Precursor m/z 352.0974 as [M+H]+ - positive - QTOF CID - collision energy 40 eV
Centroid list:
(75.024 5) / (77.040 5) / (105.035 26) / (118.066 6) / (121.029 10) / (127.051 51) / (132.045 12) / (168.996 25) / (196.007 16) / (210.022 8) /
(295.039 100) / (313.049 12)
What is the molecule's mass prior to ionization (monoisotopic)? 351.0889. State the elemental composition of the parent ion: C15H18N3O5S+. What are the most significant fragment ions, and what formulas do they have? 295.039 C12H11N2O5S+; 196.007 C8H6NO3S+; 168.996 C7H5O3S+; 127.051 C5H7N2O2+; 105.035 C7H5O+. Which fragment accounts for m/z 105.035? C7H5O+. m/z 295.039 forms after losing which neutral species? C3H7N. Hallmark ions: 105.035 = benzoyl; 77.040 = phenyl. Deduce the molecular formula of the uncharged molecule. C15H17N3O5S. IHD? 9. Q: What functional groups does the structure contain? amide, imide, sulfonamide, benzene ring. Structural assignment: CN1C(=O)CC(NS(=O)(=O)c2cccc(C(=O)NC3CC3)c2)C1=O.
